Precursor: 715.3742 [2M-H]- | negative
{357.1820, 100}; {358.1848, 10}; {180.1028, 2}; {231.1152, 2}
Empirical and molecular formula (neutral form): C20H26N2O4. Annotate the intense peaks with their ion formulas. 357.1820 C20H25N2O4-. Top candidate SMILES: c1cc(C)ccc1CN1CC(C(=O)NC2CCC(C(=O)O)CC2)CC1=O. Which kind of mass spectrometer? Bruker timsTOF Pro 2. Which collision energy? stepped 20/40/60 eV. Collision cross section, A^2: 269.2.
